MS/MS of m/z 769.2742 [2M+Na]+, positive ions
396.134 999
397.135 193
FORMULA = C22H19N3O3
INSTRUMENT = Bruker timsTOF Pro 2
COLLISION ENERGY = 20/40/60 eV combined
CCS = 266.8
